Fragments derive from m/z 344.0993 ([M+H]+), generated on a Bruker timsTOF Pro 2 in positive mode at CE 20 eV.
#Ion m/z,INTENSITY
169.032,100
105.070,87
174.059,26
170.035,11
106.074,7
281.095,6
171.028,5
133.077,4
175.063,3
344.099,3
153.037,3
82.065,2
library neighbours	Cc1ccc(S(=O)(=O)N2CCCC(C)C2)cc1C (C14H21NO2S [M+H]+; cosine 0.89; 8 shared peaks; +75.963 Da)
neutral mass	343.0912
candidate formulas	C15H21NO4S2 (+2.4 ppm), C13H18FN5OS2 (-4.8 ppm), C9H17F4NO8 (+8.7 ppm); 83 CHNOPSFCl formulas within 10 ppm
formula	C15H21NO4S2
fragments	174.059 C7H12NO2S+; 169.032 C8H9O2S+; 105.070 C8H9+
smiles	Cc1ccc(S(=O)(=O)N(C2CC2)C2CCS(=O)(=O)C2)c(C)c1
